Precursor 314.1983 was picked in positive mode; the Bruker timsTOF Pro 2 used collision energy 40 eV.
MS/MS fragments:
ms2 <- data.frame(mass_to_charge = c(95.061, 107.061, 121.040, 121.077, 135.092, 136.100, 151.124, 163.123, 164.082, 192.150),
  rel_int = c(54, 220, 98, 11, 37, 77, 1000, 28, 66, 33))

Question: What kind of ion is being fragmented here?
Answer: [M+H]+
Question: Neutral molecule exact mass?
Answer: 313.1903
Question: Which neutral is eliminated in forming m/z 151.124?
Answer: C8H9N3O
Question: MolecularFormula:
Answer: C17H23N5O
Question: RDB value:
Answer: 9
Question: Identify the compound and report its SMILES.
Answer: c1ncccc1NC(=O)CN1CCc2c(nc(C(C)C)n2C)C1
